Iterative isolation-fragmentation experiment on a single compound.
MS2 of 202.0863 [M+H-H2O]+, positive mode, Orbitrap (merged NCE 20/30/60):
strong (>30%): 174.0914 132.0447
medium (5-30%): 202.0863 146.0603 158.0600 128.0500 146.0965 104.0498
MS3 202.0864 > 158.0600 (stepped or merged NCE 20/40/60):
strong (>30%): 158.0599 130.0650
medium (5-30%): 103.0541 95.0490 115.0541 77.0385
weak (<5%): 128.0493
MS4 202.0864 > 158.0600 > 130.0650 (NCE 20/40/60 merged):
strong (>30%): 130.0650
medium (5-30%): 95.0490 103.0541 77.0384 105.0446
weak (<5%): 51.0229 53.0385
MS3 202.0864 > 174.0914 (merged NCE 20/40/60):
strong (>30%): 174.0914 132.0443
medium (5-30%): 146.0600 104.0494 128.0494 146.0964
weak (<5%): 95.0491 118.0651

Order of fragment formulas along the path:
C12H12NO2+ -(C2H4O)-> C10H8NO+ -(CO)-> C9H8N+
C12H12NO2+ -(CO)-> C11H12NO+
- Which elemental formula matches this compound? C12H13NO3
- Write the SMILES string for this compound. O=C(O)CCC1Cc2ccccc2NC1=O
- Name: 3-(2-oxo-1,2,3,4-tetrahydroquinolin-3-yl)propanoic acid
